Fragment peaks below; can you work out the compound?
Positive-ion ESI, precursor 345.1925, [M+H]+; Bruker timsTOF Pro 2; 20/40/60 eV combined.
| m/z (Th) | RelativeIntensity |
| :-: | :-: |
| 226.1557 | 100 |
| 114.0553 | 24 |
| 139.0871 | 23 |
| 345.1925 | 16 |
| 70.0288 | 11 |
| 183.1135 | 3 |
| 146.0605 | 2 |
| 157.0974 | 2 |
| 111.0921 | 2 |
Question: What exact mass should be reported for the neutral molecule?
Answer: 344.1848
Question: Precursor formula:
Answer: C18H25N4O3+
Question: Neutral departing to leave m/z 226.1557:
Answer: C7H5NO
Question: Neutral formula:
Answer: C18H24N4O3
Question: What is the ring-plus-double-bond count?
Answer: 9
Question: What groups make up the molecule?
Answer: tertiary amine; urea; benzene ring; piperazine; morpholine
Question: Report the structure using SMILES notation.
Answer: CC(c1nc2ccccc2o1)N1CCN(C(=O)N2CCOCC2)CC1
